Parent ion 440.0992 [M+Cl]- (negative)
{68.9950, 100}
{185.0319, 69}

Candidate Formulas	C20H18F3N3O3 (-0.6 ppm), C15H19ClF3N7O (+1.6 ppm), C11H21F2N5O9 (-2.3 ppm), C12H25FN3O9P (-3.6 ppm); 77 CHNOPSFCl formulas within 5 ppm
Formula	C20H18F3N3O3
Precursor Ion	C20H18ClF3N3O3-
Groups	amide, benzene ring, imidazole, trifluoromethyl
Smiles	O=C(Cn1c(C(F)(F)F)nc2ccccc21)NCc1ccc2c(c1)OCCCO2
Name	N-[(3,4-DIHYDRO-2H-1,5-BENZODIOXEPIN-7-YL)METHYL]-2-[2-(TRIFLUOROMETHYL)-1H-1,3-BENZODIAZOL-1-YL]ACETAMIDE
Instrument	Orbitrap ID-X
Collision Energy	60% (normalized)
